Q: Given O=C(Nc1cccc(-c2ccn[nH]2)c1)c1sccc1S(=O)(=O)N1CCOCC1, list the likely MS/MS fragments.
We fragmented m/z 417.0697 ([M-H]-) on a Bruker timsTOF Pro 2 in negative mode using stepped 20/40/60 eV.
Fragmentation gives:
# Abundant [above 30% of base peak]
184.0518 [C10H6N3O-],187.9848 [C6H6NO2S2-]
# Less abundant [5-30%]
82.9968 [C4H3S-],124.0234,146.9579 [C4H3O2S2-],162.9528,232.0104 [C8H10NO3S2-]
# Low abundance [below 5%]
141.0466 [C9H5N2-]
